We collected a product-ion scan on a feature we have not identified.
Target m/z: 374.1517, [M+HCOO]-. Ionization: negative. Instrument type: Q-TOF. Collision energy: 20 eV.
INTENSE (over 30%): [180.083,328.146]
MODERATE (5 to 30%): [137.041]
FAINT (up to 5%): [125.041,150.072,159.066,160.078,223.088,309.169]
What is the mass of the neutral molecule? 329.1540
Any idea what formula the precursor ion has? C19H21FN3O4-
Assign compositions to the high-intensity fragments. 328.146 C18H19FN3O2-; 180.083 C10H11FNO-; 137.041 C8H6FO-
m/z 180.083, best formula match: C10H11FNO-
Which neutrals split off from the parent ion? CH2O2 (formic acid from the adduct) to 328.146
What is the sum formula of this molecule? C18H20FN3O2
DBE: 10
Functional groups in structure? urea, benzene ring, pyridine, morpholine, aryl fluoride
Propose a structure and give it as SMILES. N(Cc1ccc(C)nc1)C(=O)N1CCOC(c2cccc(F)c2)C1
